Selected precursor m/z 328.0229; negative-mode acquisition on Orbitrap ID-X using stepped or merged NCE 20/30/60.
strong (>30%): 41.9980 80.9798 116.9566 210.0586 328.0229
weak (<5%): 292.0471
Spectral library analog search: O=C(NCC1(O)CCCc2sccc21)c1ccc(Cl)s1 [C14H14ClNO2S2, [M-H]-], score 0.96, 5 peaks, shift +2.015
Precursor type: [M-H]-
Anyone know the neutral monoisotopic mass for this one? 329.0311
Formula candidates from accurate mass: C8H16F4NO2PS2 (+1.7 ppm), C11H12Cl2F3N3O (-2.4 ppm), C14H16ClNO2S2 (-2.8 ppm); 51 CHNOPSFCl formulas within 5 ppm
Which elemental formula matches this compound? C14H16ClNO2S2
Exercise: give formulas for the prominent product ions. 292.0471 C14H14NO2S2-, 210.0586 C10H12NO2S-, 116.9566 C4H2ClS-, 80.9798 C4HS-, 41.9980 CNO-
Is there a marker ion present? 41.9980 = cyanate
Identify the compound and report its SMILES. O=C(NCCC(CCO)c1cccs1)c1ccc(Cl)s1
